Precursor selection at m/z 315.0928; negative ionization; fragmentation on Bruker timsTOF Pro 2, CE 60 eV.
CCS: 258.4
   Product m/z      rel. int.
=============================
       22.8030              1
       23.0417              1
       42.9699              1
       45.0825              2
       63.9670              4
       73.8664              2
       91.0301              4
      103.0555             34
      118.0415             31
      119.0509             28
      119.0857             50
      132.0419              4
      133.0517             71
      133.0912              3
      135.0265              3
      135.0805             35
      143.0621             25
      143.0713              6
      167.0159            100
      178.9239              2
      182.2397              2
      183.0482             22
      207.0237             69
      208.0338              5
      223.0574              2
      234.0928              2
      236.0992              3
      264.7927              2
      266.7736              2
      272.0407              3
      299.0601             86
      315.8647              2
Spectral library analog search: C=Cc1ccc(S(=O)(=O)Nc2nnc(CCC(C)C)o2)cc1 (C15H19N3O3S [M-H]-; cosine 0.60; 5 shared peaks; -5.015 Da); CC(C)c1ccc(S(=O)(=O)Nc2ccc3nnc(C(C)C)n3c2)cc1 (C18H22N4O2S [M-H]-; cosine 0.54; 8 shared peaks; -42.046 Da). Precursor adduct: [M-H]-. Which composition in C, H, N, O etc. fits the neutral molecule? C15H16N4O2S. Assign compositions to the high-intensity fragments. 299.0601 C14H11N4O2S-, 167.0159 C8H7O2S-, 133.0517 C6H5N4-, 119.0857 C9H11-, 103.0555 C8H7-. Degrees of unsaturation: 10. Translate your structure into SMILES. O=S(=O)(Nc1nc2ccccn2n1)c1cccc(C(C)C)c1.
